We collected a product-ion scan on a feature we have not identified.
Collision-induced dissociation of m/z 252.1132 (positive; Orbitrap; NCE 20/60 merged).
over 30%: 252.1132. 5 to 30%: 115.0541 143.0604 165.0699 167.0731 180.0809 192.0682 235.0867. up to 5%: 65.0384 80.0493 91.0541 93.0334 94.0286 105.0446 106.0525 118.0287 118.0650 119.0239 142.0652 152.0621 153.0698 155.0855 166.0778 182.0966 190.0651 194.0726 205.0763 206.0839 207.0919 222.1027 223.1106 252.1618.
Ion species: [M+H]+
Calculate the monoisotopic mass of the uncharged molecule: 251.1059
What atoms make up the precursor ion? C15H14N3O+
Fragment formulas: 235.0867 C15H11N2O+; 223.1106 C14H13N3+; 192.0682 C13H8N2+
Which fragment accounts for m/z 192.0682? C13H8N2+
Neutral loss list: H3N (ammonia) to 235.0867
Elemental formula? C15H13N3O
Q: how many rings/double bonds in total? 11
Can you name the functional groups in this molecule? benzene ring; furan; pyrimidine
Connectivity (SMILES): Cc1ccc(-c2cc(-c3ccco3)nc(N)n2)cc1
